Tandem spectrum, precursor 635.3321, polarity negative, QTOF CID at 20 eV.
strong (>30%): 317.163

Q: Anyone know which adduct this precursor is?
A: [2M-H]-
Q: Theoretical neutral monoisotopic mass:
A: 318.1692
Q: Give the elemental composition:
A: C16H22N4O3
Q: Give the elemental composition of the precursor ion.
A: C32H43N8O6-
